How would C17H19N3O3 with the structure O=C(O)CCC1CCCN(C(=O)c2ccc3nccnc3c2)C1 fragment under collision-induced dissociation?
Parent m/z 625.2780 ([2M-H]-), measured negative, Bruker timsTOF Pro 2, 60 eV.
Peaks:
mz = 268.1457 312.1348 129.0453 240.1498 138.0906
rel_int = 100 96 84 23 5
ion = [C16H18N3O-] [C17H18N3O3-] [C8H5N2-] [C15H18N3-] [C8H12NO-]
Ion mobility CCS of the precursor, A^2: 239.5
